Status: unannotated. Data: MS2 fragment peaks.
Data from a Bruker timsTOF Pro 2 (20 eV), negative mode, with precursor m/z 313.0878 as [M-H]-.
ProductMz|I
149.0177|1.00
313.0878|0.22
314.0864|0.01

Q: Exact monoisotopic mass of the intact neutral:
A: 314.0950
Q: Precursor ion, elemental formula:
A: C14H13N6OS-
Q: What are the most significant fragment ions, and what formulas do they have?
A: 149.0177 C7H5N2S-
Q: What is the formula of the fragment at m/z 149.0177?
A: C7H5N2S-
Q: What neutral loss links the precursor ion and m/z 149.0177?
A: C7H8N4O
Q: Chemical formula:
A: C14H14N6OS
Q: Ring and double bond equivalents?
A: 11
Q: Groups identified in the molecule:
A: urea; benzene ring; thiazole
Q: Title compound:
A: 1-(1,3-benzothiazol-2-yl)-3-({5H,6H,7H-pyrrolo[2,1-c][1,2,4]triazol-3-yl}methyl)urea
Q: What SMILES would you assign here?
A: O=C(NCc1nnc2n1CCC2)Nc1nc2ccccc2s1
